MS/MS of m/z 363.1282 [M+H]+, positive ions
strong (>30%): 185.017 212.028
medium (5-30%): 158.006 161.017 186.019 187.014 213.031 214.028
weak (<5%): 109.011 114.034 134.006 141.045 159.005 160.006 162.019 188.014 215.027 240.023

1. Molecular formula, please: C20H18N4OS
2. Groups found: amide; benzene ring; pyrrolidine; thiazole
3. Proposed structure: O=C(c1nccnc1-c1nc2ccccc2s1)N1CC2CC=CCC2C1
4. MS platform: Bruker timsTOF Pro 2
5. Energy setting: 60 eV
6. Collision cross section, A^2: 185.1
